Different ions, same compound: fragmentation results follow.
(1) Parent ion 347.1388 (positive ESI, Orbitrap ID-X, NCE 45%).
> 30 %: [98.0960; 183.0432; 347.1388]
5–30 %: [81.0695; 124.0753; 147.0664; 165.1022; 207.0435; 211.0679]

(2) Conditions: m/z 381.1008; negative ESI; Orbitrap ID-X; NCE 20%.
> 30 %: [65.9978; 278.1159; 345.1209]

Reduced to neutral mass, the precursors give 346.1315 from 347.1388 as [M+H]+; 346.1314 from 381.1008 as [M+Cl]-.
Question: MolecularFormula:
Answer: C16H19ClN6O
Question: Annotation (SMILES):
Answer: C(C#N)C(=O)N1CCC(C)C(N(C)c2nc(Cl)nc3[nH]ccc23)C1
